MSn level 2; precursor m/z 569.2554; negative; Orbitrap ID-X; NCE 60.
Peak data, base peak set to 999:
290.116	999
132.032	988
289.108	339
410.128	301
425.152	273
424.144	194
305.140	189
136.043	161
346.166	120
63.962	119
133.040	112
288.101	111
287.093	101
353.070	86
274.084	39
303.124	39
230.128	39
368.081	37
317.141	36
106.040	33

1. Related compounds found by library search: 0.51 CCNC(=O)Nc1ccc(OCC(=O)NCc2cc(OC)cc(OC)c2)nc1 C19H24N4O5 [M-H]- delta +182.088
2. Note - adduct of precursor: [M+HCOO]-
3. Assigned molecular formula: C27H36N6O3S
4. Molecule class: Benzenoids > Benzene and substituted derivatives > Benzenesulfonamides
5. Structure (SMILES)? Cc1cnc(Nc2ccc(OCCN3CCCC3)cc2)nc1Nc1cccc(S(=O)(=O)NC(C)(C)C)c1
6. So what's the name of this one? Fedratinib
